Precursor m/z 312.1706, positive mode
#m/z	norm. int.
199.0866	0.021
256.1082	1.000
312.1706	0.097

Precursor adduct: [M+H]+
Best-fit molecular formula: C18H21N3O2
Write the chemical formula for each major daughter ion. 256.1082 C14H14N3O2+
Inferred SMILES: Cn1c(=O)c2c(-c3ccccc3)n(C(C)(C)C)cc2n(C)c1=O
Which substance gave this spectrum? 6-tert-butyl-1,3-dimethyl-5-phenyl-1H-pyrrolo[3,4-d]pyrimidine-2,4(3H,6H)-dione
MS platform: Orbitrap ID-X
Energy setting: NCE 30
